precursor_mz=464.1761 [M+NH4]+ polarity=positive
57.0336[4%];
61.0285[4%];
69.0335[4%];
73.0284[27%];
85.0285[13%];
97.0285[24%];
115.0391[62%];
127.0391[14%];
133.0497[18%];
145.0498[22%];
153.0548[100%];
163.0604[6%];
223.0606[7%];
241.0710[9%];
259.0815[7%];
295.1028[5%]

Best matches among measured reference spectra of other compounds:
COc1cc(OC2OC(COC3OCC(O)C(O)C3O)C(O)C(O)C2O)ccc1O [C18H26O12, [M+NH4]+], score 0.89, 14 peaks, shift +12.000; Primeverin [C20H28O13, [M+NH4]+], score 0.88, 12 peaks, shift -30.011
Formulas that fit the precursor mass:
C14H31N4O6PS2 (0.0 ppm), C19H26O12 (-0.3 ppm), C20H30O7S2 (-2.3 ppm), C16H23F5N4O3S (+2.6 ppm); 134 CHNOPSFCl formulas within 5 ppm
Which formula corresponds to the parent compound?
C19H26O12
Best-matching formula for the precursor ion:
C19H30NO12+
Assign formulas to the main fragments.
153.0548 C8H9O3+; 145.0498 C6H9O4+; 133.0497 C5H9O4+; 127.0391 C6H7O3+; 115.0391 C5H7O3+; 97.0285 C5H5O2+; 85.0285 C4H5O2+; 73.0284 C3H5O2+
What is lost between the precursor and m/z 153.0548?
C11H21NO9
Moieties:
ester, alcohol, methoxy, glycoside, benzene ring
Report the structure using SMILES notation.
OC1C(OCC2OC(Oc3ccccc3C(=O)OC)C(O)C(O)C2O)OCC(O)C1O
Identity:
Gaultherin
MS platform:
Orbitrap ID-X
Energy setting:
20% (normalized)
